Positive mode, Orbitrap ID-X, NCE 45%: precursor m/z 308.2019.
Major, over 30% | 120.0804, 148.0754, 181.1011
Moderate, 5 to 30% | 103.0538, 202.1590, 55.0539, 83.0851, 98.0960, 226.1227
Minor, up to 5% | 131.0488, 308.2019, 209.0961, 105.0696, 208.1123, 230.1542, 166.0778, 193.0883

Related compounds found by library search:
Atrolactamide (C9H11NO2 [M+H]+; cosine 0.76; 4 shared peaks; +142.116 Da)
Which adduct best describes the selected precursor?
[M+H]+
Deduce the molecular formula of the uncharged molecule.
C21H25NO
Groups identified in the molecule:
amide, benzene ring
Compound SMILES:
CC(C(=O)NC1CCCCC1)(c1ccccc1)c1ccccc1
